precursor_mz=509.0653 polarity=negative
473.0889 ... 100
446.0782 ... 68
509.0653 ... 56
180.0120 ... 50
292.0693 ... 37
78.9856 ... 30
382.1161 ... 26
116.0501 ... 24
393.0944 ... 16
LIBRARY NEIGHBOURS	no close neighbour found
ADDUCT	[M+Cl]-
CANDIDATE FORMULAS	C15H21ClF2N4O9 (-1.3 ppm), C22H17F3N4O3S (-3.1 ppm), C17H23N4O8PS (-3.2 ppm); 228 CHNOPSFCl formulas within 5 ppm
FORMULA	C22H17F3N4O3S
PRECURSOR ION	C22H17ClF3N4O3S-
FRAGMENTS	473.0889 C22H16F3N4O3S-; 446.0782 C21H15F3N3O3S-; 180.0120 C8H6NO2S-; 116.0501 C8H6N-; 78.9856 CH3O2S-
INSTRUMENT	Orbitrap ID-X
COLLISION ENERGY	merged NCE 15/20/60
